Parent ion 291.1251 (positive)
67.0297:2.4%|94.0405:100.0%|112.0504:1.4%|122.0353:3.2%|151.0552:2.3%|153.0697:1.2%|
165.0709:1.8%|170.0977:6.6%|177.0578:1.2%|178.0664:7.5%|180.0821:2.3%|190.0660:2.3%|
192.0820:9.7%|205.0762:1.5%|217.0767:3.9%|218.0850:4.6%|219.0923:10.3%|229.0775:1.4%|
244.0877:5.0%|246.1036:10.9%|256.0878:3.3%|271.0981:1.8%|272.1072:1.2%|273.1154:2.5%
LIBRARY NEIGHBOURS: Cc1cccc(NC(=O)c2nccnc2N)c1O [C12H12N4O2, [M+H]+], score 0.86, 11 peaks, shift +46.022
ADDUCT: [M+H]+
CANDIDATE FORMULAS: C13H22O5S (-3.3 ppm), C8H21Cl2FN6 (-3.6 ppm), C17H14N4O (+3.7 ppm); 33 CHNOPSFCl formulas within 10 ppm
FORMULA: C17H14N4O
FRAGMENTS: 246.1036 C16H12N3+; 178.0664 C13H8N+; 94.0405 C4H4N3+
NEUTRAL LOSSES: CH3NO (formamide (or NH3 + CO)) to 246.1036
SMILES: Nc1nccnc1C(=O)Nc1ccccc1-c1ccccc1
INSTRUMENT: Bruker timsTOF Pro 2
COLLISION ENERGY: 40 eV
CCS: 172.6
